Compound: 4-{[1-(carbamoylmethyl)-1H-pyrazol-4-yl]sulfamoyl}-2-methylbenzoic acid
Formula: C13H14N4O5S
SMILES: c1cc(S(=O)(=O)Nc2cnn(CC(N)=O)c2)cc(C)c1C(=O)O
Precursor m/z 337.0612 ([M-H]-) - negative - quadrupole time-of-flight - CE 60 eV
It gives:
mass	relative abundance
63.964	0.08
81.033	0.03
91.055	0.33
91.059	0.08
107.051	0.25
107.055	0.06
155.018	1.00
CCS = 165.8
